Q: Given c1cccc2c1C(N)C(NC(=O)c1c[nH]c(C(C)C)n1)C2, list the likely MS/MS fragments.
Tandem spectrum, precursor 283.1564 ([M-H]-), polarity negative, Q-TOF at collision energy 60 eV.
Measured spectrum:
{109.076, 100 "C6H9N2-" / 94.056, 39 / 93.046, 17 "C5H5N2-" / 119.049, 15 / 118.042, 13 "C6H4N3-"}
